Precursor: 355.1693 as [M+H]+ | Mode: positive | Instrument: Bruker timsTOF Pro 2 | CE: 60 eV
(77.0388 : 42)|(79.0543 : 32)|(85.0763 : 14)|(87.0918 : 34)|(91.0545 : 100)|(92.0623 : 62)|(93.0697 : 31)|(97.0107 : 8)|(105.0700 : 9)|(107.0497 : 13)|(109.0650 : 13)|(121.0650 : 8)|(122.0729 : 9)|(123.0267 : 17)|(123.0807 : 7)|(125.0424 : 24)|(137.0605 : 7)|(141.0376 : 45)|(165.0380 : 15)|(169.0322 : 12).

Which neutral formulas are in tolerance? C17H26N2O4S (+2.0 ppm), C15H28FO6P (+3.6 ppm), C22H26O2S (-9.4 ppm); 61 CHNOPSFCl formulas within 10 ppm
Molecular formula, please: C17H26N2O4S
Assign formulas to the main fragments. 141.0376 C7H9OS+, 125.0424 C7H9S+, 123.0267 C7H7S+, 93.0697 C7H9+, 92.0623 C7H8+, 91.0545 C7H7+, 87.0918 C4H11N2+, 77.0388 C6H5+
Report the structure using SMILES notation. c1(C)cc(OCCC)c(S(=O)(=O)N2CCN(C(C)=O)CC2)cc1C
